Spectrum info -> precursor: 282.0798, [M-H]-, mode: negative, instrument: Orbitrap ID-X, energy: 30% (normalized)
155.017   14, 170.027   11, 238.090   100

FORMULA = C13H17NO4S
PRECURSOR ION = C13H16NO4S-
FRAGMENTS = 238.090 C12H16NO2S-, 170.027 C7H8NO2S-, 155.017 C7H7O2S-
SMILES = Cc1ccc(S(=O)(=O)N2CCCC(C(=O)O)C2)cc1
